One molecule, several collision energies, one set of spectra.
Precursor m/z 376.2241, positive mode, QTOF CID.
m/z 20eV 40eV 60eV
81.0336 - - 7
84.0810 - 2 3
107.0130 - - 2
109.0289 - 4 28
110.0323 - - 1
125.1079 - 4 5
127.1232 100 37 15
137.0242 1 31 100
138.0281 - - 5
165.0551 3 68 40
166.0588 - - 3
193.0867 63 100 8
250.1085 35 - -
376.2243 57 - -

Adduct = [M+H]+
Fragments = 250.1085 C13H16NO4+, 193.0867 C11H13O3+, 165.0551 C9H9O3+, 127.1232 C7H15N2+
Formula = C20H29N3O4
Smiles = CCOc1ccc(C(=O)NCC(=O)N2CCN3CCCC3C2)cc1OCC
